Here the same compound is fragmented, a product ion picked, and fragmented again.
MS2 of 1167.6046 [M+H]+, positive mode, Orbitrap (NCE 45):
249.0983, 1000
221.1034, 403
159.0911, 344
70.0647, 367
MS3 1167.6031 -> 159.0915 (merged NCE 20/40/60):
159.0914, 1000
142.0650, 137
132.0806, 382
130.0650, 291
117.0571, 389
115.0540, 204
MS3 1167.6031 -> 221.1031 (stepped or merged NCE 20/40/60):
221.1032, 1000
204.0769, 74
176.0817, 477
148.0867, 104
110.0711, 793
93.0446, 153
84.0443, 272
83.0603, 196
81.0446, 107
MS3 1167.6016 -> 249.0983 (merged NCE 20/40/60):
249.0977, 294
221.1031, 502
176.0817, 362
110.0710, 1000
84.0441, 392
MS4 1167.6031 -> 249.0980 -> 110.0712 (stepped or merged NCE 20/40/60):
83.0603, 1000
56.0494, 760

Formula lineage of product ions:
C56H79N16O12+ -(C46H66N12O10)-> C10H13N4O2+
C56H79N16O12+ -(C45H66N12O9)-> C11H13N4O3+
1. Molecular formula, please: C56H78N16O12
2. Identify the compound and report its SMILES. CCNC(=O)C1CCCN1C(=O)C(CCCN=C(N)N)NC(=O)C(CC(C)C)NC(=O)C(C)NC(=O)C(Cc1ccc(O)cc1)NC(=O)C(CO)NC(=O)C(Cc1c[nH]c2ccccc12)NC(=O)C(Cc1cnc[nH]1)NC(=O)C1CCC(=O)N1
3. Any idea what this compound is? Alarelin
